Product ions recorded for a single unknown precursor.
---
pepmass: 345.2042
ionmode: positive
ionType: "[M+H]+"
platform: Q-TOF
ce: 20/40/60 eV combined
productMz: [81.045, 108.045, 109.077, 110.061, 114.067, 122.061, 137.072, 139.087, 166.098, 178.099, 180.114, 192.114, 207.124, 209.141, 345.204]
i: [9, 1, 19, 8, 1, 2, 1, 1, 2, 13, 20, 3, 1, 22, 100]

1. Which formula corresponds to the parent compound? C17H24N6O2
2. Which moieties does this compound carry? amide; phenol; aniline nitrogen; pyrrolidine; pyrazole; pyrimidine
3. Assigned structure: CCn1cc(CC(=O)N2CCC(c3cc(O)nc(N(C)C)n3)C2)cn1
